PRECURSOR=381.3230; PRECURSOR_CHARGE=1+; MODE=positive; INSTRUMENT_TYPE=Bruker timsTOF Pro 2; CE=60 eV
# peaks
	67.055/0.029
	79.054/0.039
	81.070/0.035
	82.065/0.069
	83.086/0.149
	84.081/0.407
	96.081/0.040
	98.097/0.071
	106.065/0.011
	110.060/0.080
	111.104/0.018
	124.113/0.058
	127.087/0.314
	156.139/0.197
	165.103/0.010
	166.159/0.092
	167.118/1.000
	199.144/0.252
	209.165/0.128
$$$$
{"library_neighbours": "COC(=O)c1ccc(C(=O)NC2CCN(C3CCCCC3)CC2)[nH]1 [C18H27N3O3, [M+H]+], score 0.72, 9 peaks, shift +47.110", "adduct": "[M+H]+", "formula": "C21H40N4O2", "diagnostic_ions": "84.081 = tetrahydropyridinium (piperidine type)", "groups": "methoxy, tertiary amine, urea, piperidine", "smiles": "COCCN1CCC(CNC(=O)NC2CCN(C3CCCCC3)CC2)CC1"}
